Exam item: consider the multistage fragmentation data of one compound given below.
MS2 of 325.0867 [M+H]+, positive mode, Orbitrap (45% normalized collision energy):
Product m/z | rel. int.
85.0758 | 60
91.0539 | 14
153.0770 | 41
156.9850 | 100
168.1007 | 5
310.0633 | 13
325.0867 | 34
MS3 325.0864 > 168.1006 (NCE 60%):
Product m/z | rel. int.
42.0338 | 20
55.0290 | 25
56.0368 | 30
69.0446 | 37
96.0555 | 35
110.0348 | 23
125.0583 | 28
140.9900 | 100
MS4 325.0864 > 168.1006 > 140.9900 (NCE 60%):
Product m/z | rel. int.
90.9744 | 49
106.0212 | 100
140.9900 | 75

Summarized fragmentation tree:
C14H15ClFN4O2+ -(C7H3ClFO)-> C7H12N4O+
Formula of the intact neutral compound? C14H14ClFN4O2
Please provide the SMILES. COc1ncc(NC(=O)c2ccc(F)cc2Cl)c(N(C)C)n1
